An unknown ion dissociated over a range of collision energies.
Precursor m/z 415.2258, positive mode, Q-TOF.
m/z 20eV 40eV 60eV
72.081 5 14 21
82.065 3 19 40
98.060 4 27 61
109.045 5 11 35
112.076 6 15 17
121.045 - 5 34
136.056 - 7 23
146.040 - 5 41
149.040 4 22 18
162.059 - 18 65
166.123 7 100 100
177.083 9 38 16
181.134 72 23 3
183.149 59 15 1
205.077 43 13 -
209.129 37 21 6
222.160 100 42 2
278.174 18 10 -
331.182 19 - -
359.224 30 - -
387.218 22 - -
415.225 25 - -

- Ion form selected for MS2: [M+H]+
- Neutral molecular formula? C21H27FN6O2
- Best-matching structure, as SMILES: C1CN(C(=O)C(Cc2ccc(F)cc2)n2nnnc2C)CCC1C(=O)N1CCCC1
